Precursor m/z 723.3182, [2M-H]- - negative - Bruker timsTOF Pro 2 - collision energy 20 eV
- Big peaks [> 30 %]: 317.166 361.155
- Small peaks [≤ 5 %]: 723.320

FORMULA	C22H22N2O3
PRECURSOR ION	C44H43N4O6-
SMILES	O=C(Cc1c[nH]c2ccccc12)N1CCC(C(=O)O)(c2ccccc2)CC1
